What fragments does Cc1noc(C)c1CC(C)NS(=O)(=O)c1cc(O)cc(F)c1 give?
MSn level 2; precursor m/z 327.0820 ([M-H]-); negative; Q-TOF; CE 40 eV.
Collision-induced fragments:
110.0176/100, 174.9876/27, 216.0140/19,
189.9983/17, 125.0388/15, 173.9789/13,
152.0515/11, 127.0197/11, 126.0363/10,
327.0836/6, 153.1028/5, 126.0119/5,
110.0616/5
CCS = 170.0
